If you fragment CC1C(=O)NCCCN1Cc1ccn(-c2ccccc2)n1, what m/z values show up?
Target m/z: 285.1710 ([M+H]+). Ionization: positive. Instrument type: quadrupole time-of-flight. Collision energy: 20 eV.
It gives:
{"mz": 84.082, "i": 29}
{"mz": 157.077, "i": 999}
{"mz": 174.103, "i": 32}
{"mz": 186.103, "i": 214}
{"mz": 200.119, "i": 310}
{"mz": 214.135, "i": 164}
{"mz": 257.177, "i": 328}
{"mz": 285.172, "i": 56}
